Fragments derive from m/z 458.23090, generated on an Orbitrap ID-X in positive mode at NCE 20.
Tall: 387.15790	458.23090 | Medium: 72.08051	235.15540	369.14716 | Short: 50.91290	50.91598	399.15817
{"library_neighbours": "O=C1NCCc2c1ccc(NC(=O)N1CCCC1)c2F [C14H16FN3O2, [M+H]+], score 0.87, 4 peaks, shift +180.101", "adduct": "[M+H]+", "candidate_formulas": "C22H36FN3O2S2 (+0.7 ppm), C22H36NO7P (+1.5 ppm), C24H32ClN5O2 (-1.8 ppm), C17H31N9O4S (+3.6 ppm); 61 CHNOPSFCl formulas within 5 ppm", "formula": "C24H32ClN5O2", "precursor_ion": "C24H33ClN5O2+", "name": "Ipatasertib", "smiles": "CC(C)NCC(C(=O)N1CCN(c2ncnc3c2C(C)CC3O)CC1)c1ccc(Cl)cc1"}
